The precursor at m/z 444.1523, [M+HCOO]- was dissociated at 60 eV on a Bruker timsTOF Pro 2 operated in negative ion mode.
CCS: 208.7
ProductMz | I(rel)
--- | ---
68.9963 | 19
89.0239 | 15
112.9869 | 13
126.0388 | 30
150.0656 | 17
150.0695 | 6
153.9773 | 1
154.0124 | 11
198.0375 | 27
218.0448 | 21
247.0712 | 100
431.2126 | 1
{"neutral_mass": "399.1529", "candidate_formulas": "C20H22FN5OS (+3.0 ppm), C20H17N9O (-3.8 ppm), C17H20F3N5O3 (+5.7 ppm), C19H26FNO5S (+6.3 ppm); 114 CHNOPSFCl formulas within 10 ppm", "formula": "C20H22FN5OS", "fragments": "247.0712 C13H12FN2S-; 218.0448 C12H9FNS-; 198.0375 C12H8NS-; 150.0656 C7H8N3O-; 126.0388 C6H8NS-", "smiles": "c1cc(F)ccc1-c1nc2c(s1)C(NC(=O)NC(C)c1nccn1C)CCC2"}
